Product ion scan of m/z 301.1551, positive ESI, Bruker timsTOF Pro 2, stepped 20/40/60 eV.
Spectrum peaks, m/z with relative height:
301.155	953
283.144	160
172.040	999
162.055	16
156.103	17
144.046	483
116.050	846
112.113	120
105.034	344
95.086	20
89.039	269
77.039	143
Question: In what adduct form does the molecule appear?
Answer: [M+H]+
Question: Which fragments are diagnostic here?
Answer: 77.039 = phenyl
Question: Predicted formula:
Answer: C17H20N2O3
Question: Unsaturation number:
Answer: 9
Question: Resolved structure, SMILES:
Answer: O=C(c1ncoc1-c1ccccc1)N1CCCCC(CO)C1
